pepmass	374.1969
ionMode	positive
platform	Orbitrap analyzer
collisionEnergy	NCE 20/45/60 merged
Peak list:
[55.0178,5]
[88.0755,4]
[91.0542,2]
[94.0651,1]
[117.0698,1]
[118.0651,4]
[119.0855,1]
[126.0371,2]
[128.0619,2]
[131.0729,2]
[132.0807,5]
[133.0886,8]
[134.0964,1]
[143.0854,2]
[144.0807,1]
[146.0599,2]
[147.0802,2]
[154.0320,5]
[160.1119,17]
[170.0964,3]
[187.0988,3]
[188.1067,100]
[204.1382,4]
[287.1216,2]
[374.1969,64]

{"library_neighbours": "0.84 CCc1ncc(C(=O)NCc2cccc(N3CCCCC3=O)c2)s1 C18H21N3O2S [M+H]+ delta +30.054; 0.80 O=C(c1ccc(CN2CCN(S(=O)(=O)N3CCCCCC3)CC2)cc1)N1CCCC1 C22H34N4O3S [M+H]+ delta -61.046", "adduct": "[M+H]+", "neutral_mass": "373.1903", "candidate_formulas": "C22H23N5O (-1.7 ppm), C11H25F2N7O5 (+2.9 ppm), C13H31N3O7S (+3.6 ppm), C19H24FN5O2 (-4.8 ppm); 27 CHNOPSFCl formulas within 5 ppm", "formula": "C22H23N5O", "fragments": "188.1067 C12H14NO+; 160.1119 C11H14N+; 133.0886 C9H11N+", "groups": "lactam, benzene ring, pyridine, pyrimidine", "smiles": "Cc1nc(NCc2cccc(N3CCCCC3=O)c2)cc(-c2ccccn2)n1"}
